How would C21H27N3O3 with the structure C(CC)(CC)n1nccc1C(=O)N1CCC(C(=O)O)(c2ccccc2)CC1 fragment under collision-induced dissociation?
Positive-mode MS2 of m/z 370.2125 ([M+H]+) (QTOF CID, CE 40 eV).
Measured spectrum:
95.0248[999] (C4H3N2O+)
124.0515[752] (C5H6N3O+)
128.0631[76] (C10H8+)
143.0865[450] (C11H11+)
160.1132[111] (C11H14N+)
206.1182[84] (C12H16NO2+)
254.1295[78] (C15H16N3O+)
CCS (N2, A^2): 192.0
